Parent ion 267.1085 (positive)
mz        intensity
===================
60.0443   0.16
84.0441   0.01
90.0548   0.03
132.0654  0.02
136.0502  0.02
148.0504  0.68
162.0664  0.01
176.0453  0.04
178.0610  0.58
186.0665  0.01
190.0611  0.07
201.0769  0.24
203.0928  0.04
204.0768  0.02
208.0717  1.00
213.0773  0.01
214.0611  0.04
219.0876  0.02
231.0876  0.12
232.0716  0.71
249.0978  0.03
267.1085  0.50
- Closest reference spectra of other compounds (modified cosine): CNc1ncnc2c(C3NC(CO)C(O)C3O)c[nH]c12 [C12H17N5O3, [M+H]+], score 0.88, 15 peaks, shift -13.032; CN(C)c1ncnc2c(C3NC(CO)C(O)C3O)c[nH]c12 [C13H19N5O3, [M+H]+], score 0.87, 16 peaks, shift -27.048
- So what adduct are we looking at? [M+H]+
- Possible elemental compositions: C9H16F2N4OS (-0.2 ppm), C11H14N4O4 (-1.1 ppm), C10H18O8 (+4.0 ppm); 8 CHNOPSFCl formulas within 5 ppm
- what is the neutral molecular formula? C11H14N4O4
- Determine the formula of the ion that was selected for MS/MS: C11H15N4O4+
- Main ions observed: 232.0716 C11H10N3O3+, 231.0876 C11H11N4O2+, 208.0717 C9H10N3O3+, 201.0769 C10H9N4O+, 190.0611 C9H8N3O2+, 178.0610 C8H8N3O2+, 148.0504 C7H6N3O+, 60.0443 C2H6NO+
- Which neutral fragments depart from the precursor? H4O2 (two waters) to 231.0876
- What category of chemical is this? Pyrrolopyrimidines
- List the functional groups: alcohol; secondary amine; pyrrolidine; pyrimidine
- Enter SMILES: C1(c2c[nH]c3c(=O)nc[nH]c23)NC(CO)C(O)C1O
- Identify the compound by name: Forodesine
- Which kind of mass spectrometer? Orbitrap ID-X
- Energy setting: NCE 20
